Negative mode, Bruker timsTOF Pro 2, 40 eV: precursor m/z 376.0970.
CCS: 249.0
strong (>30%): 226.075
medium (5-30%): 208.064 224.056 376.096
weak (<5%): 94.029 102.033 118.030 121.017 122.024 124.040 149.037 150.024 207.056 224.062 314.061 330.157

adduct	[M-H]-
neutral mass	377.1045
fragments	207.056 C13H7N2O-; 124.040 C6H6NO2-; 122.024 C6H4NO2-
formula	C17H19N3O5S
groups	amide, phenol, sulfonamide, benzene ring, pyridine, morpholine
smiles	O=C(NCc1ccc(S(=O)(=O)N2CCOCC2)cc1)c1ncccc1O
